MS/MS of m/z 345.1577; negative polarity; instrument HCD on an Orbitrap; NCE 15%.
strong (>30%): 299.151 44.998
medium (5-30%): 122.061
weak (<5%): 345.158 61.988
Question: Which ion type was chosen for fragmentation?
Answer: [M+HCOO]-
Question: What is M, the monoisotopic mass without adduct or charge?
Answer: 300.1586
Question: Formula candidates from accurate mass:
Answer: C10H26Cl2N6 (-0.3 ppm), C16H20N4O2 (+2.9 ppm), C15H25ClN2O2 (-3.2 ppm); 12 CHNOPSFCl formulas within 5 ppm
Question: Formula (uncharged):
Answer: C16H20N4O2
Question: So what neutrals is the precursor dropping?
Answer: CH2O2 (formic acid from the adduct) to 299.151
Question: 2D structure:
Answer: COc1cccc(NC(=O)NC2CCCc3nn(C)cc32)c1
